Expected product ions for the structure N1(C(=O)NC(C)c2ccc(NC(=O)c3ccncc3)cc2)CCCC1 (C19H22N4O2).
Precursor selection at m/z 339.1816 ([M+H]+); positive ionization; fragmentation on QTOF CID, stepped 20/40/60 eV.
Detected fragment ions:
72.0813 2
78.0343 10
98.0605 7
103.0547 3
106.0291 22
115.0870 8
121.0654 25
141.1027 4
199.0870 3
225.1033 100
339.1823 6
